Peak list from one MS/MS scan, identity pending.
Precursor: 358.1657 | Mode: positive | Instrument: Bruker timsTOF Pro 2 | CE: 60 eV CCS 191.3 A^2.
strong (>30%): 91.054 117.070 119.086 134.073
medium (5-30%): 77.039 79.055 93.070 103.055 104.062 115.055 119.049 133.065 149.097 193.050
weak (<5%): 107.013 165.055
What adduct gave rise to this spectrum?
[M+H]+
Chemical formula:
C20H23NO5
Which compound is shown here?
8-methoxy-N-[1-(2-methoxy-5-methylphenyl)ethyl]-2,3-dihydro-1,4-benzodioxine-6-carboxamide
Report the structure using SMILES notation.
COc1ccc(C)cc1C(C)NC(=O)c1cc(OC)c2c(c1)OCCO2
